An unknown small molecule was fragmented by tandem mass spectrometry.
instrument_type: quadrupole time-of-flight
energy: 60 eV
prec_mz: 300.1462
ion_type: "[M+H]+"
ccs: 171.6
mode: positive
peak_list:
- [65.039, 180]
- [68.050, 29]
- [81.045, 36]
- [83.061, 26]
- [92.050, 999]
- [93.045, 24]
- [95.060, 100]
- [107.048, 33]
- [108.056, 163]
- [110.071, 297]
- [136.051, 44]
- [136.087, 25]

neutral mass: 299.1382
precursor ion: C15H18N5O2+
fragments: 110.071 C5H8N3+, 108.056 C5H6N3+, 92.050 C6H6N+
formula: C15H17N5O2
rdbe: 10
groups: amide; lactam; pyridine; pyrazole
smiles: Cc1cccc(C(=O)NC2CCN(c3cnn(C)c3)C2=O)n1
